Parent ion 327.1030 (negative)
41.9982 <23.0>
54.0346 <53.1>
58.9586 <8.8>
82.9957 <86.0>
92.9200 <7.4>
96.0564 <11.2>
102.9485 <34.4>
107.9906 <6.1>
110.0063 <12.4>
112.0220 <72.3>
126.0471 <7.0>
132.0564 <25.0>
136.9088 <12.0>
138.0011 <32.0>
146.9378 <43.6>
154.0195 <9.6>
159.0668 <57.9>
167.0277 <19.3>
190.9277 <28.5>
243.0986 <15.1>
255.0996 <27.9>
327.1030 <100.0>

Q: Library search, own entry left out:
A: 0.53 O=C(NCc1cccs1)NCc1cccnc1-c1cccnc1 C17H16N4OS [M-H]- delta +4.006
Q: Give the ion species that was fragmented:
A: [M-H]-
Q: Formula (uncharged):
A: C15H16N6OS
Q: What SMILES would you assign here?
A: Cn1nc(-c2cnccn2)cc1CNC(=O)NCc1cccs1
Q: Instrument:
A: Orbitrap ID-X
Q: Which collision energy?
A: stepped or merged NCE 20/30/60
